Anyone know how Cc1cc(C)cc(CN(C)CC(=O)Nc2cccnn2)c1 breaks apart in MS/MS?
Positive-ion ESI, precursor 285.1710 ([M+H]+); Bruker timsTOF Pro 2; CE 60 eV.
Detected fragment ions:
77.0390 (int. 14) [C6H5+]
79.0546 (int. 6)
91.0546 (int. 57) [C7H7+]
103.0545 (int. 13) [C8H7+]
104.0623 (int. 16) [C8H8+]
115.0547 (int. 8) [C9H7+]
117.0701 (int. 12) [C9H9+]
119.0858 (int. 100) [C9H11+]
